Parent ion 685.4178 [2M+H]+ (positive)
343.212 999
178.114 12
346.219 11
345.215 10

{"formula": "C19H26N4O2", "fragments": "343.212 C19H27N4O2+", "smiles": "Cc1[nH]ncc1CCCNC(=O)N1CCOC(Cc2ccccc2)C1", "instrument": "Bruker timsTOF Pro 2", "collision_energy": "20 eV", "ccs": "262.1"}
